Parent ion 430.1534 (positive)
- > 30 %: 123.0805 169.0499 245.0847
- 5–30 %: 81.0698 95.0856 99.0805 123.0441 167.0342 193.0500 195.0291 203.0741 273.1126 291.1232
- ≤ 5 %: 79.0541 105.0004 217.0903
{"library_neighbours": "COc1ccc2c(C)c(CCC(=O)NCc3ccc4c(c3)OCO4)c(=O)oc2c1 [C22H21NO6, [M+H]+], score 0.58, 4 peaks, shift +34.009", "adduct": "[M+NH4]+", "neutral_mass": "412.1192", "formula": "C19H24O8S", "fragments": "291.1232 C16H19O5+; 273.1126 C16H17O4+; 105.0004 C3H5O2S+", "class": "Phenylpropanoids and polyketides > Macrolides and analogues", "np_class": "Polyketides / Macrolides / Zearalenones", "smiles": "CC1CCCC(SCC(O)C(=O)O)CC(=O)c2c(O)cc(O)cc2CC(=O)O1", "name": "Sumalarin C", "reported_from": "Penicillium sumatraense", "instrument": "Orbitrap ID-X", "collision_energy": "NCE 30%"}
